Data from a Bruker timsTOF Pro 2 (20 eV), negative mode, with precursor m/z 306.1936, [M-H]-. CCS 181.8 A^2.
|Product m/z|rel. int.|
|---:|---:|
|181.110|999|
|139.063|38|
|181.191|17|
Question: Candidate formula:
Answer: C15H25N5O2
Question: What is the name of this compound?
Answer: 2-[(cyclohexylcarbamoyl)amino]-N-[1-(propan-2-yl)-1H-pyrazol-5-yl]acetamide
Question: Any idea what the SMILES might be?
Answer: C1CCCC(NC(=O)NCC(=O)Nc2ccnn2C(C)C)C1
